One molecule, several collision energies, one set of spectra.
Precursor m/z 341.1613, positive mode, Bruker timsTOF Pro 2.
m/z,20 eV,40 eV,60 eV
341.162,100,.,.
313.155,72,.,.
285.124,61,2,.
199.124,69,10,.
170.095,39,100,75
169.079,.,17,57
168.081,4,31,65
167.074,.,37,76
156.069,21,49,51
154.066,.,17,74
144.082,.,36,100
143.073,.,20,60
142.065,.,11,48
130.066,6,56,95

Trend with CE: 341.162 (C18H21N4O3+) dominant early, 144.082 (C10H10N+) dominant late.
Ion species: [M+H]+. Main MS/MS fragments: 170.095 C12H12N+, 168.081 C12H10N+, 167.074 C12H9N+, 154.066 C11H8N+, 144.082 C10H10N+, 143.073 C10H9N+, 142.065 C10H8N+, 130.066 C9H8N+. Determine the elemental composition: C18H20N4O3. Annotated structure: O=C(c1cn(C2COCC2O)nn1)N1CC2(CCC2)c2ccccc21.
